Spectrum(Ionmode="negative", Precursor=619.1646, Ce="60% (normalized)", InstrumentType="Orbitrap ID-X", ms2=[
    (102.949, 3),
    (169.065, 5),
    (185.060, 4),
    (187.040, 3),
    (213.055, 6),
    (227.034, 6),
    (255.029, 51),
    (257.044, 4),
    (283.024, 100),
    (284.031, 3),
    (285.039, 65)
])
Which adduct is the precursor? [M-H]-. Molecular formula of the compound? C29H32O15. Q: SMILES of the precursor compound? CC(=O)OC1C(C)OC(Oc2c(-c3ccc(O)cc3)oc3cc(OC4OC(C)C(O)C(O)C4O)cc(O)c3c2=O)C(O)C1O.
